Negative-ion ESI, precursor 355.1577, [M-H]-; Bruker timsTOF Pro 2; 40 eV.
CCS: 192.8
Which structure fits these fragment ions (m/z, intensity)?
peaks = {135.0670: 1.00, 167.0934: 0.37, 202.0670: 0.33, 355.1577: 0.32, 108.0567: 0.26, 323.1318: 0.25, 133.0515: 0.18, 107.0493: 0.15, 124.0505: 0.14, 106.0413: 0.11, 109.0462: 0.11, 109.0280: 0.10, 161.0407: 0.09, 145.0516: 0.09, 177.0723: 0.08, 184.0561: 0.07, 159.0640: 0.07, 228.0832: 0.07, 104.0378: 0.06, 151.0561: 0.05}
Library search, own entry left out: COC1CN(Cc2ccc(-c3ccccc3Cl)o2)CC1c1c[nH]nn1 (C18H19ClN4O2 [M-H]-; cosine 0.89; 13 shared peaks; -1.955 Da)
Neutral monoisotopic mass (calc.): 356.1649
Which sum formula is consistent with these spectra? C19H21FN4O2
Annotate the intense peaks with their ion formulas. 202.0670 C12H9FNO-; 167.0934 C7H11N4O-; 135.0670 C6H7N4-
Annotated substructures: methoxy; tertiary amine; benzene ring; pyrrolidine; furan; aryl fluoride
Molecular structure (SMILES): COC1CN(Cc2ccc(-c3ccc(F)cc3C)o2)CC1c1c[nH]nn1
